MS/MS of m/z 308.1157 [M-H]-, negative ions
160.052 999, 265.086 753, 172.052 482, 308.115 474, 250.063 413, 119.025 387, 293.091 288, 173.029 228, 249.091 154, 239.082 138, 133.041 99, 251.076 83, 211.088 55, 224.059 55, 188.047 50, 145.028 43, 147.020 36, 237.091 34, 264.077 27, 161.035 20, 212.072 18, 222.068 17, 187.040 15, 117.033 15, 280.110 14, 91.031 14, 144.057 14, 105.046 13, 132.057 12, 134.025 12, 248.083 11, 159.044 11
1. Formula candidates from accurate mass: C16H15N5O2 (+1.3 ppm), C15H19NO6 (+5.6 ppm), C12H21ClFN3O3 (-8.3 ppm); 32 CHNOPSFCl formulas within 10 ppm
2. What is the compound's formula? C16H15N5O2
3. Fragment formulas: 293.091 C15H11N5O2-, 172.052 C9H6N3O-, 160.052 C8H6N3O-
4. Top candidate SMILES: COc1ccc(NC(=O)c2ccccc2)cc1-n1nnnc1C
5. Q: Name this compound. N-[4-methoxy-3-(5-methyl-1H-1,2,3,4-tetrazol-1-yl)phenyl]benzamide
6. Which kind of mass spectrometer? Bruker timsTOF Pro 2
7. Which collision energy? 20/40/60 eV combined
8. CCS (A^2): 175.9
